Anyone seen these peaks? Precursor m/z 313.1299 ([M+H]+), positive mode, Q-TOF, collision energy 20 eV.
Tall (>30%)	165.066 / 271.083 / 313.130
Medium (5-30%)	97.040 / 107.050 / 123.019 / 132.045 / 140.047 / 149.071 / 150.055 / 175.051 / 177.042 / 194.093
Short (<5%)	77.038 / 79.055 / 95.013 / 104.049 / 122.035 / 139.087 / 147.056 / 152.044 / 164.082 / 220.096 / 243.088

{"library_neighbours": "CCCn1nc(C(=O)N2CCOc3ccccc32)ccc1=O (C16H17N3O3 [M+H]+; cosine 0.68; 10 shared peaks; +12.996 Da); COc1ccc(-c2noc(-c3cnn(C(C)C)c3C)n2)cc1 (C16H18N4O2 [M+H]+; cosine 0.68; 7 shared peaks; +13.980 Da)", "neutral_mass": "312.1222", "formula": "C16H16N4O3", "precursor_ion": "C16H17N4O3+", "neutral_losses": "C3H6 (propene) to 271.083", "groups": "benzene ring", "smiles": "CCCn1nc(-c2nc(COc3ccccc3)no2)ccc1=O"}
